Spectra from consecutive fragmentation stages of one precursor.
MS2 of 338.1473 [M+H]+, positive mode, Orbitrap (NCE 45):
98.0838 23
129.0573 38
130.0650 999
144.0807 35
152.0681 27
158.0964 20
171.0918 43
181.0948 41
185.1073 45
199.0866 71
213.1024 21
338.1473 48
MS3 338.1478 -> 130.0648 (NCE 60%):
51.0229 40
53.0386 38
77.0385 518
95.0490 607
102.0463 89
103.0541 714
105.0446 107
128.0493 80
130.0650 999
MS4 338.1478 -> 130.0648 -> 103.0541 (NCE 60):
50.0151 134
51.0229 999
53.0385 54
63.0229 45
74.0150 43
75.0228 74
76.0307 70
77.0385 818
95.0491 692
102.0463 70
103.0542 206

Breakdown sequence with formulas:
C17H19F3N3O+ -(C8H11F3N2O)-> C9H8N+ -(CHN)-> C8H7+
Question: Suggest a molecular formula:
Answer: C17H18F3N3O
Question: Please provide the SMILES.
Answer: CC1CN(C(=O)c2ccnc3ccccc23)CCN1CC(F)(F)F
